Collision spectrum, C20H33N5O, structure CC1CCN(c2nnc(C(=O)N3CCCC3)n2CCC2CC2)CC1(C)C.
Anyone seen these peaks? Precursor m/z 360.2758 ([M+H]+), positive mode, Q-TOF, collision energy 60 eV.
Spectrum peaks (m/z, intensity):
72.081 <2> C4H10N+
123.031 <14>
138.128 <5>
153.139 <2>
194.104 <4> C8H12N5O+
221.140 <100> C11H17N4O+
239.151 <3>
292.214 <7> C15H26N5O+
Collision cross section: 191.7
